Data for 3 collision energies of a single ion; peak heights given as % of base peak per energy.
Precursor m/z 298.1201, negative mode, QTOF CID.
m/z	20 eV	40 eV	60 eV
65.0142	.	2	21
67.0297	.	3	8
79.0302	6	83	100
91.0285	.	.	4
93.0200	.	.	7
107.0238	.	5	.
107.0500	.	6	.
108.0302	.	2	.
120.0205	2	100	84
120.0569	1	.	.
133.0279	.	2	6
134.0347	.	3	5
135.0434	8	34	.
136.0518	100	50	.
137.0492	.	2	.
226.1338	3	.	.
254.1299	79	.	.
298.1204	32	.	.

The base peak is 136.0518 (C6H6N3O-) when the collision energy is low and 79.0302 (C4H3N2-) when it is high.
Adduct	[M-H]-
Fragments	254.1299 C15H16N3O-; 136.0518 C6H6N3O-; 120.0205 C5H2N3O-; 79.0302 C4H3N2-
Formula	C16H17N3O3
Smiles	Cc1ccc(C)c(CN(C)C(=O)c2cnc(C(=O)O)cn2)c1
